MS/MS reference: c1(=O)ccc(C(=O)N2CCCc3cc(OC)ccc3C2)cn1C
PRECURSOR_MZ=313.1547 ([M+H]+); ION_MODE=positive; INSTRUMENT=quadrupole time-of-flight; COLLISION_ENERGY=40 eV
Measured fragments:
# weak [<5%]
123.069,146.074 [C10H10O+],147.080 [C10H11O+],159.081 [C11H11O+],161.084 [C10H11NO+],161.097 [C11H13O+],254.117
# medium [5-30%]
84.045 [C4H6NO+],95.013,108.044 [C6H6NO+],109.051 [C6H7NO+],110.060 [C6H8NO+],135.081 [C9H11O+],153.067 [C7H9N2O2+],165.066 [C8H9N2O2+],177.067 [C9H9N2O2+],313.153 [C18H21N2O3+]
# strong [>30%]
136.040 [C7H6NO2+],138.056 [C7H8NO2+],176.108 [C11H14NO+]
